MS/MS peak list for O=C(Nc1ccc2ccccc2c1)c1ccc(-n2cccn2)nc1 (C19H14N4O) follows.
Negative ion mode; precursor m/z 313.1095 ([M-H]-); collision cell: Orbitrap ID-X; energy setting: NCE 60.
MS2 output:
[
67.0296 / 1.000
144.0560 / 0.247
117.0453 / 0.086
41.9980 / 0.029
]
